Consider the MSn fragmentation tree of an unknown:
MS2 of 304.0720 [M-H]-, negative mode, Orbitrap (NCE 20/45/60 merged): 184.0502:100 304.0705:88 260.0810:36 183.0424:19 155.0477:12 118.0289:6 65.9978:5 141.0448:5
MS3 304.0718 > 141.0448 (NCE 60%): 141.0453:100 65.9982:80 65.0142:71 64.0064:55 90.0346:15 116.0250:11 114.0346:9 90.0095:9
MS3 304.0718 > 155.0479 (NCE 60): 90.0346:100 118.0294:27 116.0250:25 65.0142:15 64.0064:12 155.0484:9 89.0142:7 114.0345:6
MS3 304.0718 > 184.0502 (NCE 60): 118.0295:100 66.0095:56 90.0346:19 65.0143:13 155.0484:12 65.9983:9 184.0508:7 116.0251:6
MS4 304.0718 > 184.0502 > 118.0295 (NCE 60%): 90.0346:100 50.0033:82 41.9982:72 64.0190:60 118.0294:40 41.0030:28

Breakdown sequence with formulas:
C17H10N3O3- -(C8H5NO3)-> C9H5N2-
C17H10N3O3- -(C8H5O3)-> C9H5N3-
C17H10N3O3- -(C7H4O2)-> C10H6N3O- -(C3H2N2)-> C7H4NO-
{"formula": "C17H11N3O3", "class": "Benzene and substituted derivatives / Benzoic acids and derivatives", "smiles": "c12ncnc(Nc3cccc(C(=O)O)c3)c1oc1ccccc12"}
